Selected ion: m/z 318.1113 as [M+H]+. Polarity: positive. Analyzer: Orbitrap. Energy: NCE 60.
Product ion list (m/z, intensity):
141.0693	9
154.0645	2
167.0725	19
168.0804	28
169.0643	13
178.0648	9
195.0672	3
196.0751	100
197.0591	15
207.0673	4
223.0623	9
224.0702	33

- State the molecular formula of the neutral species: C20H15NO3
- Give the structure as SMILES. O=C1Nc2ccccc2C1(c1ccc(O)cc1)c1ccc(O)cc1
- Name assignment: Oxyphenisatin
